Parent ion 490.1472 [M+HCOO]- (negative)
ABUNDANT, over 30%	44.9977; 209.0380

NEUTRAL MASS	445.1494
FORMULA	C22H27N3O3S2
PRECURSOR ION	C23H28N3O5S2-
SMILES	c12ccccc1N(C1CC1)S(=O)(=O)N2CCNC(=O)Cc1ccc(SC(C)C)cc1
INSTRUMENT	Orbitrap ID-X
COLLISION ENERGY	20% (normalized)
